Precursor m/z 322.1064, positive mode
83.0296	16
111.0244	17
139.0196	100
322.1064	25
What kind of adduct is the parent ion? [M+H]+
Candidate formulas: C14H15F4NO3 (+1.0 ppm), C7H15F4N7OS (-1.1 ppm), C13H20ClNO6 (+3.8 ppm), C12H15N7O2S (-5.2 ppm), C11H16FN3O7 (+5.9 ppm); 60 CHNOPSFCl formulas within 10 ppm
What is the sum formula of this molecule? C14H15F4NO3
Main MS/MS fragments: 111.0244 C6H4FO+, 83.0296 C5H4F+
What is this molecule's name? 2-fluoro-3-[3-methoxy-3-(trifluoromethyl)piperidine-1-carbonyl]phenol
Any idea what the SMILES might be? COC1(C(F)(F)F)CCCN(C(=O)c2cccc(O)c2F)C1
Instrument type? Bruker timsTOF Pro 2
Energy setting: stepped 20/40/60 eV
CCS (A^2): 162.5
